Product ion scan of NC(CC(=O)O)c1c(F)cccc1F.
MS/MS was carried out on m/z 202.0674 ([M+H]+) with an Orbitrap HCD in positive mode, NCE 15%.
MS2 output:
Big peaks, above 30% of base peak | 143.030
Mid-size peaks, 5-30% | 202.067,185.041,142.046
Small peaks, below 5% | 43.018
